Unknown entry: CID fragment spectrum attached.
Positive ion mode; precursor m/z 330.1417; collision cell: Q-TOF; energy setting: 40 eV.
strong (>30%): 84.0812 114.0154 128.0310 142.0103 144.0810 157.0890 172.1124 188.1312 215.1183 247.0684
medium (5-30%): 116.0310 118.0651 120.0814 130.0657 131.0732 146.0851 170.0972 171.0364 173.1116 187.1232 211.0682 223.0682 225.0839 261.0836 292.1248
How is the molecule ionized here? [M+H]+. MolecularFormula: C18H17F2N3O. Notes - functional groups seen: amide; tertiary amine; benzene ring; pyridine; pyrrolidine; aryl fluoride. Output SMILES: O=C(c1ncc(F)cc1F)N1CC2CCCN2Cc2ccccc21.
